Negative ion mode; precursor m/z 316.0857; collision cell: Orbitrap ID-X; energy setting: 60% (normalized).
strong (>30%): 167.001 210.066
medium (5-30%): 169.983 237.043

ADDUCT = [M-H]-
NEUTRAL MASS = 317.0931
PRECURSOR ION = C16H15ClN3O2-
FRAGMENTS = 237.043 C11H10ClN2O2-
FORMULA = C16H16ClN3O2
RDBE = 10
GROUPS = amide; benzene ring; pyridine; aryl chloride
SMILES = CCCC(=O)Nc1ccc(Cl)c(NC(=O)c2ccncc2)c1
